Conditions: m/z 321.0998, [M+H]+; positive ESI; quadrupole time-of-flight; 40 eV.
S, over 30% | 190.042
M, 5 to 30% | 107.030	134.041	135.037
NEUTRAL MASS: 320.0921
PRECURSOR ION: C14H14FN4O4+
FRAGMENTS: 190.042 C9H5FN3O+
FORMULA: C14H13FN4O4
RDBE: 10
GROUPS: carboxylic acid, amide, benzene ring, morpholine, aryl fluoride
SMILES: N1(C(=O)c2cnn(-c3ccc(F)cc3)n2)CCOC(C(=O)O)C1
